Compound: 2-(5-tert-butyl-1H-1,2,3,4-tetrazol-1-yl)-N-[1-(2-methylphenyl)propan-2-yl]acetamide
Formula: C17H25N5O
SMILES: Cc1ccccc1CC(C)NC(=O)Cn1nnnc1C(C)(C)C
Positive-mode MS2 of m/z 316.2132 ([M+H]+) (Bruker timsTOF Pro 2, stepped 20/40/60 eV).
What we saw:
strong (>30%): 105.0705 [C8H9+] 133.1019 [C10H13+]
medium (5-30%): 288.2075 145.1019 316.2136 [C17H26N5O+] 156.1138 190.1234 [C12H16NO+]
weak (<5%): 130.0784 [C10H10+] 79.0547 [C6H7+] 77.0393 [C6H5+] 103.0548 [C8H7+] 232.1447 129.0706 [C10H9+] 91.0547 [C7H7+] 117.0707 [C9H9+] 148.1130 [C10H14N+] 115.0548 [C9H7+] 205.1342 121.0654
